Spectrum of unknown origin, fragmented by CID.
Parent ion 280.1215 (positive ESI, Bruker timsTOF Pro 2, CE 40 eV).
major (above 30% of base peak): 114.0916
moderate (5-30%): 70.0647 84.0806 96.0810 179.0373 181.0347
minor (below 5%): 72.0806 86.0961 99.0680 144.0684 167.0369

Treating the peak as [M+H]+ leaves a neutral of 280.1215 - 1.0073 = 279.1142 Da.
Accurate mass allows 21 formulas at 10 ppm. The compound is C14H18ClN3O (+1.4 ppm, 7 rings plus double bonds).
Fragment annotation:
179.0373 C9H8ClN2+, loss of C5H11NO
114.0916 C6H12NO+, loss of C8H7ClN2
96.0810 C6H10N+, loss of C8H9ClN2O
84.0806 C5H10N+, loss of C9H9ClN2O
70.0647 C4H8N+, loss of C10H11ClN2O
Cleavage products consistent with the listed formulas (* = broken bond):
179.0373 *Cc1nc2cc(Cl)ccc2n1C
114.0916 *CN1CCOC(C)C1
The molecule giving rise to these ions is CC1CN(Cc2nc3cc(Cl)ccc3n2C)CCO1 (C14H18ClN3O).
